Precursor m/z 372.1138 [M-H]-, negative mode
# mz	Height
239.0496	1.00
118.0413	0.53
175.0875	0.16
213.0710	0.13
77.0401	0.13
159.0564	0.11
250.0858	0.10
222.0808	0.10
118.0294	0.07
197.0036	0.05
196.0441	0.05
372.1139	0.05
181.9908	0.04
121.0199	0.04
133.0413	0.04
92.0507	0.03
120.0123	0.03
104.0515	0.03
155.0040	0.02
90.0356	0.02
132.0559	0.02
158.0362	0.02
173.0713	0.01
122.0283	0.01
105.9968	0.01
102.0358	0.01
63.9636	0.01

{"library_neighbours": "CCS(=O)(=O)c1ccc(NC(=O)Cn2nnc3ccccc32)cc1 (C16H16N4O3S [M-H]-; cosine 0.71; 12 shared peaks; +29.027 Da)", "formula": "C17H19N5O3S", "name": "2-(1H-1,2,3-benzotriazol-1-yl)-N-{4-[(propan-2-yl)sulfamoyl]phenyl}acetamide", "smiles": "n1nn(CC(=O)Nc2ccc(S(=O)(=O)NC(C)C)cc2)c2ccccc12", "instrument": "Bruker timsTOF Pro 2", "collision_energy": "40 eV", "ccs": "192.3"}
